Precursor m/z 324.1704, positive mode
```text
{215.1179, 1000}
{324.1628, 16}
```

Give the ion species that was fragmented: [M+H]+
What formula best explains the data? C19H21N3O2
Assign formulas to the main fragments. 215.1179 C13H15N2O+
Give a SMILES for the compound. C1CCC(COc2ccnc(C)c2)CN1c1nc2ccccc2o1
Instrument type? Orbitrap ID-X
Which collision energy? NCE 20
